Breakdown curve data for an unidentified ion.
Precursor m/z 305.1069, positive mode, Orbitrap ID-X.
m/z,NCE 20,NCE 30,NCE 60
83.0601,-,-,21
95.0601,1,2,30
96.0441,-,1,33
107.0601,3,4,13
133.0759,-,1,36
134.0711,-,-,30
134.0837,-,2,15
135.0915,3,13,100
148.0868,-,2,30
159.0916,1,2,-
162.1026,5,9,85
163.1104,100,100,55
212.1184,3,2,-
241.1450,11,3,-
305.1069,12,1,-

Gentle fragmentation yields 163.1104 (C9H13N3+) as the main ion, while stronger fragmentation makes 135.0915 (C8H11N2+) the main ion.
Q: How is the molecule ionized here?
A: [M+H]+
Q: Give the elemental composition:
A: C14H16N4O2S
Q: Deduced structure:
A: Cn1cc(C2=CCCN(S(=O)(=O)c3ccccn3)C2)cn1
